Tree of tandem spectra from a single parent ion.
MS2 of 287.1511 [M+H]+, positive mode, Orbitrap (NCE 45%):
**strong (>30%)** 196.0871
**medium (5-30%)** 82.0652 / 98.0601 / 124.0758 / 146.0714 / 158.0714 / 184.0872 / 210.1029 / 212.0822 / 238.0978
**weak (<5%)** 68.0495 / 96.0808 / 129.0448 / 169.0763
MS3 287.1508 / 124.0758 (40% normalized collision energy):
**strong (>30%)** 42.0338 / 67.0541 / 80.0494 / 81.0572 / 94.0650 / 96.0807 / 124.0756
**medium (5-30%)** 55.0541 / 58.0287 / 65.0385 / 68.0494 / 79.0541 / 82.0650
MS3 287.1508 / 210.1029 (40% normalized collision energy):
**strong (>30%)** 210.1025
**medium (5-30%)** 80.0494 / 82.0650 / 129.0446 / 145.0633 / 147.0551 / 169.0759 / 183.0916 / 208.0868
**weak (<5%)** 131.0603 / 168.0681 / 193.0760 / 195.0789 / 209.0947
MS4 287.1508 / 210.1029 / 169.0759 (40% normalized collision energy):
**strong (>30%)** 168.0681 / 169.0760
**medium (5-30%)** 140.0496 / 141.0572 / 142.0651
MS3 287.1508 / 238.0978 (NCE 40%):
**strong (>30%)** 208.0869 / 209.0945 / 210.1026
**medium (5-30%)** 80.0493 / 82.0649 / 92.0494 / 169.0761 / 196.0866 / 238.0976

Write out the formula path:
C15H19N4O2+, minus C8H9N3O gives C7H10NO+
C15H19N4O2+, minus C2H7NO2 gives C13H12N3+, minus C2H3N gives C11H9N2+
C15H19N4O2+, minus CH7NO gives C14H12N3O+
Formula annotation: C15H18N4O2. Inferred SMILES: CNC(=O)CC1CN(c2ncc3ccccc3n2)CC1O.
